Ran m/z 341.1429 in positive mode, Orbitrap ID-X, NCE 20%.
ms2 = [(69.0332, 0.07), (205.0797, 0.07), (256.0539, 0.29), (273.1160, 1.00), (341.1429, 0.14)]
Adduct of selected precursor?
[M+H]+
Q: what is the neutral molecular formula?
C18H20N4OS
Exercise: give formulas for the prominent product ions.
273.1160 C14H17N4S+, 205.0797 C11H13N2S+, 69.0332 C4H5O+
Q: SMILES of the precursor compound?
Cc1cc(C)c2nc(N(CCn3cccn3)C(=O)C3CC3)sc2c1
